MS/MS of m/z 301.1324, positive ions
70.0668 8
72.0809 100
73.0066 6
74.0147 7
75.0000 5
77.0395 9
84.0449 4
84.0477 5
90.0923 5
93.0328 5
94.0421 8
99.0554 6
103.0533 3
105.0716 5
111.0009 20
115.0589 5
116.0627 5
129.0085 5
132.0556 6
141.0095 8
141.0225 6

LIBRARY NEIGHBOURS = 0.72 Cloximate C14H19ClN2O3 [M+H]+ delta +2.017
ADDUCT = [M+H]+
NEUTRAL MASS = 300.1241
FORMULA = C14H21ClN2O3
DIAGNOSTIC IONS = 77.0395 = phenyl
RDBE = 5
SMILES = CC(CNC(=O)NCC(C)(C)O)Oc1cccc(Cl)c1
INSTRUMENT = Bruker timsTOF Pro 2
COLLISION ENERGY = 60 eV
